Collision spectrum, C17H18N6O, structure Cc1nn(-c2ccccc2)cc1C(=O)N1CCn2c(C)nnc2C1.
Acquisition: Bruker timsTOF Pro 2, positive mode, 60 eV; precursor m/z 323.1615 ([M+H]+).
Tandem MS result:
s (>30%):
116.0498 185.0713 [C11H9N2O+]
m (5-30%):
77.0385 [C6H5+] 89.0387 104.0502 127.0544 128.0622 130.0656 142.0533 [C9H6N2+] 144.0448 145.0502 [C7H5N4+] 157.0757 [C10H9N2+]
CCS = 184.4
